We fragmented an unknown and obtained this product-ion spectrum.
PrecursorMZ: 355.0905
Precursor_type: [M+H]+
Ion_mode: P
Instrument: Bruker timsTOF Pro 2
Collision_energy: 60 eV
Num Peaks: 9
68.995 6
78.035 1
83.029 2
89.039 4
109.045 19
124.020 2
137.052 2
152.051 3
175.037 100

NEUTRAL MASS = 354.0827
PRECURSOR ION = C16H14F3N2O4+
FRAGMENTS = 175.037 C8H6F3O+; 89.039 C7H5+; 68.995 CF3+
FORMULA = C16H13F3N2O4
SMILES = CN(Cc1ccc(OC(F)(F)F)cc1)C(=O)c1ccc(C(=O)O)nc1
